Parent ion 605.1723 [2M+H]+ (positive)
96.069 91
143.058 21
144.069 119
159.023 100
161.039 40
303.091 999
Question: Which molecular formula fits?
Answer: C14H14N4O2S
Question: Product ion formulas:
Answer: 303.091 C14H15N4O2S+, 144.069 C9H8N2+, 96.069 C5H8N2+
Question: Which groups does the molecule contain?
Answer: aniline nitrogen; nitrile; sulfonamide; benzene ring; pyrazole
Question: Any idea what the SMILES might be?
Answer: Cc1n[nH]c(C)c1S(=O)(=O)N1CCc2ccc(C#N)cc21
Question: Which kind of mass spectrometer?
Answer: Bruker timsTOF Pro 2
Question: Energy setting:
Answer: stepped 20/40/60 eV
Question: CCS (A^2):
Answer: 231.0
